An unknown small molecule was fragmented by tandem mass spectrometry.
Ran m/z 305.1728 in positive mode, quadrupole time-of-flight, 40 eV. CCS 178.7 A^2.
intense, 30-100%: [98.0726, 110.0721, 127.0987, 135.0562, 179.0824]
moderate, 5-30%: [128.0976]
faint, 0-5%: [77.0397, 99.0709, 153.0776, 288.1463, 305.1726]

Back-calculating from [M+H]+, 305.1728 - 1.0073 yields a neutral mass of 304.1655 Da.
Accurate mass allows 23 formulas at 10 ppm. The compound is C14H20N6O2 (+2.5 ppm, 8 rings plus double bonds).
Fragment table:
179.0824 C9H11N2O2+, loss of C5H10N4
135.0562 C7H7N2O+, loss of C7H14N4O
127.0987 C5H11N4+, loss of C9H10N2O2
110.0721 C5H8N3+, loss of C9H13N3O2
98.0726 C4H8N3+, loss of C10H13N3O2
The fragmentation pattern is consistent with Cc1nnc(CNC(=O)c2n[nH]c3c2CC(C)OC3C)n1C, formula C14H20N6O2.
